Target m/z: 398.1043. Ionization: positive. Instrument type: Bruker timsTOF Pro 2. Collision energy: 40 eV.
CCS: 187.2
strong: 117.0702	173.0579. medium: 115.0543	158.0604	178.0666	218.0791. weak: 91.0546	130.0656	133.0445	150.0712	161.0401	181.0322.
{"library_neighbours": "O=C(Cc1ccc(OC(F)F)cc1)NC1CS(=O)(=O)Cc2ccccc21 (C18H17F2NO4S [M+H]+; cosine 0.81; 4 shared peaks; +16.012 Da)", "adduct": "[M+H]+", "neutral_mass": "397.0959", "formula": "C19H18F3NO3S", "groups": "amide, sulfone, benzene ring, trifluoromethyl", "smiles": "O=C(Cc1cccc(CC(F)(F)F)c1)NC1CS(=O)(=O)Cc2ccccc21"}
